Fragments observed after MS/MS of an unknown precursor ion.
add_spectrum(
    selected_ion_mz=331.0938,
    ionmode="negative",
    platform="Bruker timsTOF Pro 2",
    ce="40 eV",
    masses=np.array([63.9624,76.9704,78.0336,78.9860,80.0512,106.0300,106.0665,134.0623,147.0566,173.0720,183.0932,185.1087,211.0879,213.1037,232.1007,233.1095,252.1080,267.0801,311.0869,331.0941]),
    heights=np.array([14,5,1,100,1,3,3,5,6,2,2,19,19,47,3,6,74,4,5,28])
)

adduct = [M-H]-
neutral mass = 332.1006
precursor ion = C14H17F2N2O3S-
formula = C14H18F2N2O3S
groups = amide; aniline nitrogen; sulfonamide; benzene ring
smiles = Cc1ccc(C(=O)NCC2CC(F)(F)C2)cc1NS(C)(=O)=O
